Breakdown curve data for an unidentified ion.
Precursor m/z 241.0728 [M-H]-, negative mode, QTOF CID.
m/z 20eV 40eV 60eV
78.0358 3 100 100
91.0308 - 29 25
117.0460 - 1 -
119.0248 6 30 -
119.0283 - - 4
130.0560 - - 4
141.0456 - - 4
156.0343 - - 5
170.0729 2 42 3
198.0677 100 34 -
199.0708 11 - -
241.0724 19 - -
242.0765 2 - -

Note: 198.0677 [C11H8N3O-] is the top peak at low CE, replaced by 78.0358 [C5H4N-] once the energy is high.
{"fragments": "198.0677 C11H8N3O-, 170.0729 C10H8N3-, 119.0248 C6H3N2O-, 91.0308 C5H3N2-, 78.0358 C5H4N-", "formula": "C12H10N4O2", "smiles": "NC(=O)c1cccc(NC(=O)c2ccncc2)n1"}
